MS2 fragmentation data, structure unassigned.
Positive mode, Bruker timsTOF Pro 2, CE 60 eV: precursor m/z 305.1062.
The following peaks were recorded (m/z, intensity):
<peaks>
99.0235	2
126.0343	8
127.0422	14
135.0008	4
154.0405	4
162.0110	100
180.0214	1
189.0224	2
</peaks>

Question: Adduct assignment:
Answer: [M+H]+
Question: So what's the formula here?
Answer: C16H17ClN2O2
Question: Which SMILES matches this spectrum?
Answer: O=C(NCC1CCCOC1)c1ccc2ccc(Cl)cc2n1
Question: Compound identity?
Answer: 7-chloro-N-[(oxan-3-yl)methyl]quinoline-2-carboxamide
